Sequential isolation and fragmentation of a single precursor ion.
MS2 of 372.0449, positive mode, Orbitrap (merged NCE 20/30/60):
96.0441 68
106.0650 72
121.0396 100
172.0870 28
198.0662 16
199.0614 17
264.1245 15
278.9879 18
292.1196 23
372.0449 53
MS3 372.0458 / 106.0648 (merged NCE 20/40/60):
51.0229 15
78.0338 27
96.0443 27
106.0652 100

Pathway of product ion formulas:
C16H15BrN5O+, minus C9H7BrN4O gives C7H8N+
1. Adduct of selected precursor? [M+H]+
2. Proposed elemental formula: C16H14BrN5O
3. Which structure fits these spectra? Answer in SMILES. O=c1c(Br)c(NCCc2ccccn2)cnn1-c1ccccn1
